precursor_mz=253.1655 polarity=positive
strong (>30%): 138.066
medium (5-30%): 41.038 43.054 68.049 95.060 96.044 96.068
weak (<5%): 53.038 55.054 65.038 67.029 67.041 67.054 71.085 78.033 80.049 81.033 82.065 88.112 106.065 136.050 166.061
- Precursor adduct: [M+H]+
- Which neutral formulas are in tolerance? C12H20N4O2 (-1.6 ppm), C7H21ClN8 (+1.8 ppm), C11H24O6 (+3.7 ppm)
- Give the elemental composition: C12H20N4O2
- Major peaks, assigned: 138.066 C6H8N3O+, 96.044 C5H6NO+, 68.049 C4H6N+
- IHD? 5
- Structural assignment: CC(C)CCNC(=O)C1CCn2c(n[nH]c2=O)C1
- Instrument: Orbitrap ID-X
- Collision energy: NCE 60
